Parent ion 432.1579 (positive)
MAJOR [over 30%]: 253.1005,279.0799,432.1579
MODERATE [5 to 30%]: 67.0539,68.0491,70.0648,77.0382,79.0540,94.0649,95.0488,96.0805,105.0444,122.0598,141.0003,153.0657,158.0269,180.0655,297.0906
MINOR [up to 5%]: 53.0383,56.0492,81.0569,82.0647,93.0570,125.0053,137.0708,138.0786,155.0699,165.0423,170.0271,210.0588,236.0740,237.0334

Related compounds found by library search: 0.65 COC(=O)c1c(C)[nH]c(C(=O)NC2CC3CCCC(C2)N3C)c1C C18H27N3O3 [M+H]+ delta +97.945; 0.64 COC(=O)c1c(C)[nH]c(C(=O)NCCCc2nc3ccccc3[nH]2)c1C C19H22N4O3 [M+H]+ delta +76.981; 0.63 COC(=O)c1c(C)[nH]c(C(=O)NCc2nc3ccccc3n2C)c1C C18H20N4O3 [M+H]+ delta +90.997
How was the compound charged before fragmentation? [M+H]+
What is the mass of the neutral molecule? 431.1515
What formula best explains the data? C21H25N3O5S
Main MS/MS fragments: 279.0799 C13H15N2O3S+; 253.1005 C12H17N2O2S+; 180.0655 C9H10NO3+; 141.0003 C6H5O2S+; 96.0805 C6H10N+; 95.0488 C6H7O+; 79.0540 C6H7+; 68.0491 C4H6N+
Which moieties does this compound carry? methoxy, sulfonamide, urea, benzene ring, piperidine, pyrrolidine
Putative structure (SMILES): COc1cc(NC(=O)N2CC3CC2CC3NS(=O)(=O)c2ccccc2)cc(OC)c1
Which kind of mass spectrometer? Orbitrap ID-X
Which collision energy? stepped or merged NCE 20/30/60
